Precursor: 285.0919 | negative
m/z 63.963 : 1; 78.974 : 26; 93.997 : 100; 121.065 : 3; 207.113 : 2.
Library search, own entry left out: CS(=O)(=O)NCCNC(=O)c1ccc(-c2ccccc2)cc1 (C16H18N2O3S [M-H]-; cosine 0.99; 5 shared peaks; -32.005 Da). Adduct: [M-H]-. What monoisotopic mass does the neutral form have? 286.0987. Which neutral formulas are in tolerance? C12H18N2O4S (+1.6 ppm), C10H20FO6P (+3.6 ppm), C15H17F3S (-3.9 ppm); 42 CHNOPSFCl formulas within 10 ppm. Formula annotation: C12H18N2O4S. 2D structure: COCc1ccc(C(=O)NCCNS(C)(=O)=O)cc1. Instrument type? Bruker timsTOF Pro 2. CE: 40 eV. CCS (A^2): 171.4.
